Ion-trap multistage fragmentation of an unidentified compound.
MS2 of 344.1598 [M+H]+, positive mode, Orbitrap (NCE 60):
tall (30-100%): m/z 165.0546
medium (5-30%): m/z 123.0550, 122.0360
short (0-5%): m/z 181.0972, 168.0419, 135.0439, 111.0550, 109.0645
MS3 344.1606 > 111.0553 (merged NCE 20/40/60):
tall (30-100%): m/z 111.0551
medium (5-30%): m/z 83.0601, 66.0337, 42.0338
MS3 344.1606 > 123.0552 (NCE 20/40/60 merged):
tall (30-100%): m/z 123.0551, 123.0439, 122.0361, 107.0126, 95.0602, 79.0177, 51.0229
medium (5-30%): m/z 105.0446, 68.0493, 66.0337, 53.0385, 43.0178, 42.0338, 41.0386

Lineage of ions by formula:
C18H22N3O4+ -(C13H15NO3)-> C5H7N2O+
C18H22N3O4+ -(C12H15NO3)-> C6H7N2O+
formula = C18H21N3O4
smiles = COc1ccc(C(=O)N2CC(Cn3nc(C)ccc3=O)C2)c(OC)c1
